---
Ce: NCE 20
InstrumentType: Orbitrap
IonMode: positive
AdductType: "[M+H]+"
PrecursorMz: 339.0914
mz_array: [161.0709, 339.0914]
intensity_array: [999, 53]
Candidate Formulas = C17H14N4O2S (+1.1 ppm), C11H21F3O4S2 (+2.3 ppm), C15H16FN2O4P (+2.8 ppm); 49 CHNOPSFCl formulas within 5 ppm
Formula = C17H14N4O2S
Rdbe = 13
Smiles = Cn1nc(CNC(=O)c2nc3ccccc3s2)cc1-c1ccco1
